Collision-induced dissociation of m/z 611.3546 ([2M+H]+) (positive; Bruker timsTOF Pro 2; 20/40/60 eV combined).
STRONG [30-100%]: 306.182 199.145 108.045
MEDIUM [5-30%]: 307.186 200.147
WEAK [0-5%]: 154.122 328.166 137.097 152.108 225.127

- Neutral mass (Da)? 305.1739
- Empirical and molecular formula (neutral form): C16H23N3O3
- Structure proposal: Cc1[nH]ccc1C(=O)N1CCC(C2CCC(C(N)=O)O2)CC1
- Name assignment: (2R,5S)-5-[1-(2-methyl-1H-pyrrole-3-carbonyl)piperidin-4-yl]oxolane-2-carboxamide
